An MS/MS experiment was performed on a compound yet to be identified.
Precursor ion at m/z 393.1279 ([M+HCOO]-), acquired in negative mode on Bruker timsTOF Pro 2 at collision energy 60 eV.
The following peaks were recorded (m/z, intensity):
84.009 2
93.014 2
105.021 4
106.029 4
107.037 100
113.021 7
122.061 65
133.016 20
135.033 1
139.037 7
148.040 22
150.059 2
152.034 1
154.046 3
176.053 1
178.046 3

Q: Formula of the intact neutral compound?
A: C18H18F2N2O3
Q: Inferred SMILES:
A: COc1ccc(CC(=O)N2CC(O)CC2c2ccc(F)c(F)c2)nc1
